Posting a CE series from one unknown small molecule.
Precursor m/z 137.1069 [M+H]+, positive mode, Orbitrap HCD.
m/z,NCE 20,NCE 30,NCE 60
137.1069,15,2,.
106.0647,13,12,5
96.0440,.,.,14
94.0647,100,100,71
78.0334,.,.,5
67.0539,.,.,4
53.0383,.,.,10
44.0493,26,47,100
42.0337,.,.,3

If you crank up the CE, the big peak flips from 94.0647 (C6H8N+) to 44.0493 (C2H6N+).
Question: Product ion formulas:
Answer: 106.0647 C7H8N+; 94.0647 C6H8N+; 44.0493 C2H6N+
Question: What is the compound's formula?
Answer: C8H12N2
Question: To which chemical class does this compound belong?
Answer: Amines
Question: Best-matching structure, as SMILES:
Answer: CNCCc1ccccn1
Question: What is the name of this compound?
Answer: betahistine
